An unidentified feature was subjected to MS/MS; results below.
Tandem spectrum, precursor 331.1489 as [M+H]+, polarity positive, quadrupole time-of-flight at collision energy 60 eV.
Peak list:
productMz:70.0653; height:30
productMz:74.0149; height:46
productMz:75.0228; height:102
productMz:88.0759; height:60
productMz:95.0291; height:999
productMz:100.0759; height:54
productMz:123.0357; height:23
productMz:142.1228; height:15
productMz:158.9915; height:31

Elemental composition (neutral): C15H23FN2O3S. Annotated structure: CC(C)C(CNS(=O)(=O)c1cccc(F)c1)N1CCOCC1.
